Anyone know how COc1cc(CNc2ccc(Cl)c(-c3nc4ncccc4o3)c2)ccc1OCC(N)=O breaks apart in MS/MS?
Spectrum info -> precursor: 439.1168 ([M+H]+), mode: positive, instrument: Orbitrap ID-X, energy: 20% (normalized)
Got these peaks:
> 194.080 6 (C10H12NO3+)
> 245.035 2
> 258.042 2 (C13H9ClN3O+)
> 259.050 3
> 394.095 20 (C21H17ClN3O3+)
> 439.116 100 (C22H20ClN4O4+)
